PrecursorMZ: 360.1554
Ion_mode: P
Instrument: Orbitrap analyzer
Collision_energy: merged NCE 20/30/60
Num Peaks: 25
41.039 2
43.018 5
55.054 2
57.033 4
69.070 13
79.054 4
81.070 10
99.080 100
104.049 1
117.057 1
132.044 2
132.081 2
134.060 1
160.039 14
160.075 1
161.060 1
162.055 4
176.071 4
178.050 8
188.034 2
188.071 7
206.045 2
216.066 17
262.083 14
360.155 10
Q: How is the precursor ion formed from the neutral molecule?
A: [M+H]+
Q: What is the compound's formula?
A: C18H21N3O5
Q: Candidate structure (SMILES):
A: O1CCOc2ccc(-n3nnc(C(=O)OCC4CCOCC4)c3C)cc21
Q: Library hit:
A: (oxan-4-yl)methyl 1-(2,3-dihydro-1,4-benzodioxin-6-yl)-5-methyl-1H-1,2,3-triazole-4-carboxylate
